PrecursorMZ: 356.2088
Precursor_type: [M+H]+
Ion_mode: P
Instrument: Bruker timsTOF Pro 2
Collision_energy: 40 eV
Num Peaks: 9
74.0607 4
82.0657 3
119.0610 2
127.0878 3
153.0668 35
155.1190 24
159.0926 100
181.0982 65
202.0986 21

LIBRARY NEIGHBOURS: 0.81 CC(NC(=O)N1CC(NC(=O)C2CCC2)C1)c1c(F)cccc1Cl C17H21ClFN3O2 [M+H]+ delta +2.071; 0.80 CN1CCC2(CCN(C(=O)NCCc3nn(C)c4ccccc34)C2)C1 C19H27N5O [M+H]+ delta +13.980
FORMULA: C19H25N5O2
FRAGMENTS: 181.0982 C9H13N2O2+, 159.0926 C10H11N2+, 153.0668 C7H9N2O2+
SMILES: Cn1nc(CCNC(=O)N2CC(NC(=O)C3CCC3)C2)c2ccccc21
